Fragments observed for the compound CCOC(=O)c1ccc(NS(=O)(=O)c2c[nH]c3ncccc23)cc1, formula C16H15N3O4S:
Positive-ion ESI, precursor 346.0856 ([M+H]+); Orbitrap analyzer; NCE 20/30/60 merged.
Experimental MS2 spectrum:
ABUNDANT, over 30%: 118.052 [C7H6N2+] / 346.085 [C16H16N3O4S+] / 300.044 [C14H10N3O3S+] / 318.054 [C14H12N3O4S+] / 120.044 [C7H6NO+] | LESS ABUNDANT, 5 to 30%: 133.039 / 94.052 / 137.047 [C7H7NO2+] / 67.041 / 181.007 [C7H5N2O2S+] | LOW ABUNDANCE, up to 5%: 117.044 [C7H5N2+] / 247.054 / 181.991 [C7H4NO3S+] / 92.049 [C6H6N+] / 165.078 [C9H11NO2+] / 91.041 [C6H5N+]
